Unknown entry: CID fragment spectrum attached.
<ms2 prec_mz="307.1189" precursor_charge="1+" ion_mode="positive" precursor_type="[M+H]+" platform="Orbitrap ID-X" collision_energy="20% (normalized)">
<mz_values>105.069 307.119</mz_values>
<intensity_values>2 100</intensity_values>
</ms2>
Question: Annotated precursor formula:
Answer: C17H15N4O2+
Question: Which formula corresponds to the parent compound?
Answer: C17H14N4O2
Question: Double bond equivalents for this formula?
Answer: 13
Question: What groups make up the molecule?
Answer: phenol; benzene ring; furan; imidazole
Question: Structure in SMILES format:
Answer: Oc1ccc(-c2cnc3ccc(NCc4ccco4)nn23)cc1
Question: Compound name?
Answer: IRAK inhibitor 2
